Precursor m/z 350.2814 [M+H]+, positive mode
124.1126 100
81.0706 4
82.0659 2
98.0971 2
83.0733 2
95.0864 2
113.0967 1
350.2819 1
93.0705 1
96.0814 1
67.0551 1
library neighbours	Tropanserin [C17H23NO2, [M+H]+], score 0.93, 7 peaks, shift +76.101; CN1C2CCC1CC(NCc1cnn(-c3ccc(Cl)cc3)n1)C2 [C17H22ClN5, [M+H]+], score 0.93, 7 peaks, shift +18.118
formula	C20H35N3O2
fragments	124.1126 C8H14N+; 81.0706 C6H9+
smiles	COCCC1(C(=O)N2CCN(C3CC4CCC(C3)N4C)CC2)CCC1
instrument	Bruker timsTOF Pro 2
collision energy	40 eV
ccs	186.0
